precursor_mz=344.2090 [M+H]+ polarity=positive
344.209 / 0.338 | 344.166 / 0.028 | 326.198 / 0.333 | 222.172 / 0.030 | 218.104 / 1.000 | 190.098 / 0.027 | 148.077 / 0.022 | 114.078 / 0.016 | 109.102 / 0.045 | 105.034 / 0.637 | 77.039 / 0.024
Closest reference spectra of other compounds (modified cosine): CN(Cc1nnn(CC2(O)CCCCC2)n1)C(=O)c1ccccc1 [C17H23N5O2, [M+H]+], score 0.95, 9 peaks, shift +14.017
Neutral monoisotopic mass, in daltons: 343.2008
Possible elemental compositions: C18H25N5O2 (+2.6 ppm), C15H29N5O2S (-7.2 ppm), C11H30N5O5P (+9.5 ppm), C16H24F3N5 (+9.7 ppm); 28 CHNOPSFCl formulas within 10 ppm
What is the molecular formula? C18H25N5O2
Q: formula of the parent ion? C18H26N5O2+
Interpreted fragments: 326.198 C18H24N5O+; 218.104 C10H12N5O+; 109.102 C8H13+; 105.034 C7H5O+
What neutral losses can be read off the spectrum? H2O (water) to 326.198
Structure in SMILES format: CC1CCC(O)(Cn2nnc(CN(C)C(=O)c3ccccc3)n2)CC1
Instrument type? Bruker timsTOF Pro 2
Which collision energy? 20 eV
Collision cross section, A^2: 188.4
